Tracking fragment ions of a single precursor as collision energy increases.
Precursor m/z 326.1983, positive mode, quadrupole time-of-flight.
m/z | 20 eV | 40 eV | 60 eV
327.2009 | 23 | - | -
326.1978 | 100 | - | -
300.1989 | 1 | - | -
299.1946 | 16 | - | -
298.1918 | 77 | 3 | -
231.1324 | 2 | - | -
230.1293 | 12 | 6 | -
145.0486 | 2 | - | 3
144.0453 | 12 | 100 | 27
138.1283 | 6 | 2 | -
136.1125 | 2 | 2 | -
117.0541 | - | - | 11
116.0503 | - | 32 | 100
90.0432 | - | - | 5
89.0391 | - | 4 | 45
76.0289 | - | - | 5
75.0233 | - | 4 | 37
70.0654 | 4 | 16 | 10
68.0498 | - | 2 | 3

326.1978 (C18H24N5O+) is most intense at low collision energy but is overtaken by 116.0503 (C8H6N+) at high collision energy.
Q: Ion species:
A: [M+H]+
Q: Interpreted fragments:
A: 144.0453 C9H6NO+, 116.0503 C8H6N+, 89.0391 C7H5+, 75.0233 C6H3+, 70.0654 C4H8N+
Q: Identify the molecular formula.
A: C18H23N5O
Q: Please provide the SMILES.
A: O=C(NC1CCN(C2CCCC2)C1)c1cccc(-n2ccnn2)c1
